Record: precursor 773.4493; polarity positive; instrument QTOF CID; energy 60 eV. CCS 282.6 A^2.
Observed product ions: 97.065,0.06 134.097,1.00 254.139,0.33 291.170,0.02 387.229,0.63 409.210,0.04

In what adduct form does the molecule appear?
[2M+H]+
What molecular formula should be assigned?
C22H30N2O4
Structural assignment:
C1COC(C)C12CN(C(=O)C1CC(=O)N(c3cccc(C)c3C)C1)CC(C)O2
